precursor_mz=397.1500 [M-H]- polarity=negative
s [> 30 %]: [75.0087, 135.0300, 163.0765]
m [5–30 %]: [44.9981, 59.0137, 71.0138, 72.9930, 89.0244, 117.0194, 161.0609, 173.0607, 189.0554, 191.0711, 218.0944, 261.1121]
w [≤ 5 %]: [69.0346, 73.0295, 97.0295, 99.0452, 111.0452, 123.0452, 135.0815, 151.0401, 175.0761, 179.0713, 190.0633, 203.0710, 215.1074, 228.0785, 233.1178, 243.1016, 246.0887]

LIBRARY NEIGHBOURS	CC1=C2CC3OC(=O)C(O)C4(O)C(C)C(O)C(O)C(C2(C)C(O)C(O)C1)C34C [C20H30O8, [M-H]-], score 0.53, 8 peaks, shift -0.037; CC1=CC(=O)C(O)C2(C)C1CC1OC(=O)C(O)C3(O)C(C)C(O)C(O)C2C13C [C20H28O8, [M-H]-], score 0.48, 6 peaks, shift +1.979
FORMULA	C19H26O9
DIAGNOSTIC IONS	59.0137 = acetate or sugar cross-ring ion
SMILES	C=C(COC(=O)C(O)C(O)CO)C12OC1C1(C)C(=CC2=O)C(O)C(O)CC1C
INSTRUMENT	Orbitrap ID-X
COLLISION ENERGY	NCE 45
